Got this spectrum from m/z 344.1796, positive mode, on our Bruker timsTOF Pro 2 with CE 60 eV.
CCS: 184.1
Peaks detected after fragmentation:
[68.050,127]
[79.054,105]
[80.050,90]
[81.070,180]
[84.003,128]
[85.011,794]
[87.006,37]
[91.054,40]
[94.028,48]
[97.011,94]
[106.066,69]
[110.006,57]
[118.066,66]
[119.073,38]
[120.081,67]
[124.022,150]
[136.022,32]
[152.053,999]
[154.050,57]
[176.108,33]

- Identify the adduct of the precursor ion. [M+H]+
- Write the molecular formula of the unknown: C19H25N3OS
- Proposed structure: c1cccn1C1CCC(C(=O)NC(C)c2csc(C3CC3)n2)CC1
